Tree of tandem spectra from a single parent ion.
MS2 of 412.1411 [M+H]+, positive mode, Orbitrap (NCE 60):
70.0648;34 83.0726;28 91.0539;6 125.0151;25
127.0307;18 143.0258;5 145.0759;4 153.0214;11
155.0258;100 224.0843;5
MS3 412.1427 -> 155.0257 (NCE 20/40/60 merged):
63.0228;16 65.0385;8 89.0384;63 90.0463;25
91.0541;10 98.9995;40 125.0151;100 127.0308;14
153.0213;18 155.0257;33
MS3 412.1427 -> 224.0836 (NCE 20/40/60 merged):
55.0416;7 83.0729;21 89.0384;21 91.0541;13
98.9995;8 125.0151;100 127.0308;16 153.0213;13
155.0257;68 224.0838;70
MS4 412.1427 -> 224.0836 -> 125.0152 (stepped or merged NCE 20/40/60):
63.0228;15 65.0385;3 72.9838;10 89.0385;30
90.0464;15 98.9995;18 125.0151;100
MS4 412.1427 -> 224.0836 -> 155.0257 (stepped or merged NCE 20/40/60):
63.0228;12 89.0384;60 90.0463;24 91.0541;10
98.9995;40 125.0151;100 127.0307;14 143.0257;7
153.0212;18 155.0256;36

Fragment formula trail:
C22H23ClN3O3+ -(C14H15N3O2)-> C8H8ClO+
C22H23ClN3O3+ -(C10H8N2O2)-> C12H15ClNO+ -(C5H9NO)-> C7H6Cl+
C22H23ClN3O3+ -(C10H8N2O2)-> C12H15ClNO+ -(C4H7N)-> C8H8ClO+
1. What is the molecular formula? C22H22ClN3O3
2. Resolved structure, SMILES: c1(C)cccc(-c2noc(C3CCCN3C(=O)COc3ccc(Cl)cc3C)n2)c1
3. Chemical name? 2-(4-CHLORO-2-METHYLPHENOXY)-1-{2-[3-(3-METHYLPHENYL)-1,2,4-OXADIAZOL-5-YL]PYRROLIDIN-1-YL}ETHAN-1-ONE
